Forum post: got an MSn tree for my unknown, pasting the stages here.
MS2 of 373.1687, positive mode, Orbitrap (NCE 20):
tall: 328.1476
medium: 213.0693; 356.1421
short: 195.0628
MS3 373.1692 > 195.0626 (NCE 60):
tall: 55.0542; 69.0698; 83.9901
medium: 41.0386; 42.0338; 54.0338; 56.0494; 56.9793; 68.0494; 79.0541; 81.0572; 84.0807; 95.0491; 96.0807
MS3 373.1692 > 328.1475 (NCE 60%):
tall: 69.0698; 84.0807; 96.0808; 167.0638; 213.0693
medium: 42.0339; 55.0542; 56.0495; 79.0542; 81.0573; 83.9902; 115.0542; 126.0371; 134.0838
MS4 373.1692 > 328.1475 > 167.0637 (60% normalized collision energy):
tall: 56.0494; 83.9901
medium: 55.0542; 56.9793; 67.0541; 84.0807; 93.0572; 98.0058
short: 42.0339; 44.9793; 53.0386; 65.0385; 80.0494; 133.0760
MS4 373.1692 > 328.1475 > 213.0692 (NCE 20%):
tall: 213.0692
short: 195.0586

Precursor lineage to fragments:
C19H25N4O2S+ -(CH3NO)-> C18H22N3OS+ -(C10H11NO)-> C8H11N2S+
ADDUCT	[M+H]+
FORMULA	C19H24N4O2S
SMILES	CC(c1ccccc1)C(NC(=O)c1csc(N2CCCCC2)n1)C(N)=O
